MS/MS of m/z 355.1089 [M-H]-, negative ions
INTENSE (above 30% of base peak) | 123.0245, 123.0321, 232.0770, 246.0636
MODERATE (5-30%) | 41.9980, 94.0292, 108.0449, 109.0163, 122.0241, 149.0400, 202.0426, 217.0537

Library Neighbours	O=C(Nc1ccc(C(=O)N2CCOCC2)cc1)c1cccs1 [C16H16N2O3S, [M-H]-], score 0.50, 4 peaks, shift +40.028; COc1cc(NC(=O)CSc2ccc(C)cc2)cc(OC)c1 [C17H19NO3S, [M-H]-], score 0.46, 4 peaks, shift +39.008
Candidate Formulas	C19H17FN2O4 (-3.0 ppm), C12H22FN2O7P (+3.7 ppm), C13H22ClF5O3 (-4.5 ppm), C10H20N4O10 (-5.0 ppm); 51 CHNOPSFCl formulas within 5 ppm
Formula	C19H17FN2O4
Precursor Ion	C19H16FN2O4-
Rdbe	12
Groups	amide, benzene ring, pyridine, furan, aryl fluoride
Smiles	Cn1cc(OCc2ccc(F)cc2)c(=O)cc1C(=O)NCc1ccco1
Instrument	Orbitrap ID-X
Collision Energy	NCE 30%
